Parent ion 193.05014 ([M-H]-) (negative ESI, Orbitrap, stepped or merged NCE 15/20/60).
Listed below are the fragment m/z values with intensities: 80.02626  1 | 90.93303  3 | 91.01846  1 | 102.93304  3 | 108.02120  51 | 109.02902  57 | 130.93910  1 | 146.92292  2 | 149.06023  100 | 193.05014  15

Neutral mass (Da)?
194.0579
Looking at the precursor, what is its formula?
C10H9O4-
Identify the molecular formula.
C10H10O4
RDBE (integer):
6
Suggested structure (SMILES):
CC1Oc2ccccc2OC1C(=O)O
Compound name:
3-methyl-2,3-dihydro-1,4-benzodioxine-2-carboxylic acid
